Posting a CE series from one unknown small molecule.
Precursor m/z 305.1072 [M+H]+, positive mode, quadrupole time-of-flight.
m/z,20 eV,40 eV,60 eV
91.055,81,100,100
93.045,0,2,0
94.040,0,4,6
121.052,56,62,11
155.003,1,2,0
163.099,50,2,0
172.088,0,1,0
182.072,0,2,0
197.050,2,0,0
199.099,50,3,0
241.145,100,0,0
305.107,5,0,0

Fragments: 91.055 C7H7+
Formula: C14H16N4O2S
Smiles: CC(C)n1cc(C#N)c(NS(=O)(=O)Cc2ccccc2)n1
